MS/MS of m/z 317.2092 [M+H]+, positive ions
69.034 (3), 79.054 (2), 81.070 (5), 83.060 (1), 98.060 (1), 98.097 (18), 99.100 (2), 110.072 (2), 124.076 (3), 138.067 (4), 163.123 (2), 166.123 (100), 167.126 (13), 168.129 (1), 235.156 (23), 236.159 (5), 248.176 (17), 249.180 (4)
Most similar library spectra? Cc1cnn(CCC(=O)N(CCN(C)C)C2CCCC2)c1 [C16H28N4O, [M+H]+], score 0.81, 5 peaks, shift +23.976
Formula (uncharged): C16H24N6O
Assign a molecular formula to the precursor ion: C16H25N6O+
Fragmentation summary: 235.156 C12H19N4O+, 166.123 C10H16NO+, 98.097 C6H12N+
Inferred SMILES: Cc1cnn(CC2CCCCN2C(=O)CCCn2cncn2)c1
Proposed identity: 1-{2-[(4-methyl-1H-pyrazol-1-yl)methyl]piperidin-1-yl}-4-(1H-1,2,4-triazol-1-yl)butan-1-one
Which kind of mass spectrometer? Bruker timsTOF Pro 2
Which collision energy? 40 eV
CCS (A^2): 169.8
